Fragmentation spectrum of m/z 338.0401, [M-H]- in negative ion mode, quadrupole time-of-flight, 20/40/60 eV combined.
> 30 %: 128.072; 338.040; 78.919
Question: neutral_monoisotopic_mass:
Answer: 339.0470
Question: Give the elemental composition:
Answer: C15H18BrNO3
Question: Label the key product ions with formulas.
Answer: 128.072 C6H10NO2-; 78.919 Br-
Question: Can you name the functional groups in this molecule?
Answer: carboxylic acid; amide; benzene ring; pyrrolidine; aryl bromide
Question: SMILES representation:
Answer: C(=O)(O)C1(C)CCN(C(=O)CCc2ccccc2Br)C1
